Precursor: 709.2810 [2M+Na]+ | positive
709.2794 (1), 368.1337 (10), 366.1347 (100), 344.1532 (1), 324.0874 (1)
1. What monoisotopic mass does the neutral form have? 343.1453
2. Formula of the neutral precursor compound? C16H25NO5S
3. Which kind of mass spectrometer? Bruker timsTOF Pro 2
4. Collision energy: 20/40/60 eV combined
5. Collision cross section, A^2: 267.3
